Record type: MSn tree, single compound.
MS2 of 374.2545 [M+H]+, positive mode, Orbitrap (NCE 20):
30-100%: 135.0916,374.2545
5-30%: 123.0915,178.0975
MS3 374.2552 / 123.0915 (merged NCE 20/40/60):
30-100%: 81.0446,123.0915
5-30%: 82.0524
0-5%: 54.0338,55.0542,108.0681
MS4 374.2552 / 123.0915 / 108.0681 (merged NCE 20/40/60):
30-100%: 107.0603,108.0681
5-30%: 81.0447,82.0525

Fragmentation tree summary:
C20H32N5O2+, minus C13H21N3O2 gives C7H11N2+, minus CH3 gives C6H8N2+
So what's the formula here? C20H31N5O2. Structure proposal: CC(=O)N1CCN(C(=O)NCc2cnc3n2CCCC3)CC12CCCCC2. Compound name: 1-acetyl-N-({5H,6H,7H,8H-imidazo[1,2-a]pyridin-3-yl}methyl)-1,4-diazaspiro[5.5]undecane-4-carboxamide.
